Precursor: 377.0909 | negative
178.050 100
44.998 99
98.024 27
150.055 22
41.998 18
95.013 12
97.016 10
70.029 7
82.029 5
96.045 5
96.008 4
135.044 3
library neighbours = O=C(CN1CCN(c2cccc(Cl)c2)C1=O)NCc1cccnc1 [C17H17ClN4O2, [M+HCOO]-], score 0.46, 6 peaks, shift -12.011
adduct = [M+HCOO]-
formula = C17H17ClN2O3
diagnostic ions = 41.998 = cyanate
groups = amide; lactam; benzene ring; furan; aryl chloride
smiles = Cc1ccc(N2CC(C(=O)NCc3ccco3)CC2=O)cc1Cl
name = 1-(3-chloro-4-methylphenyl)-N-(furan-2-ylmethyl)-5-oxopyrrolidine-3-carboxamide
instrument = Orbitrap ID-X
collision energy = NCE 60
